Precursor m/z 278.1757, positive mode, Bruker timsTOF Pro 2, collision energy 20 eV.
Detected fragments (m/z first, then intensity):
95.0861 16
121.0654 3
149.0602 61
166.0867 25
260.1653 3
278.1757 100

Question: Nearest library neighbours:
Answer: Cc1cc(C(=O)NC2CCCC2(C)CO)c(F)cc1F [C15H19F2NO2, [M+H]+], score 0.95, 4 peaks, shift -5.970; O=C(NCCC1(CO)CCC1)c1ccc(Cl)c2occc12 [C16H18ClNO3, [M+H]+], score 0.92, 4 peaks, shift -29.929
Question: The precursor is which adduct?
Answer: [M+H]+
Question: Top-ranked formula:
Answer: C16H23NO3
Question: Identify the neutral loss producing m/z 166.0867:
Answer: C7H12O
Question: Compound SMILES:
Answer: COC(=O)c1ccc(CNC2CCCC2(C)CO)cc1
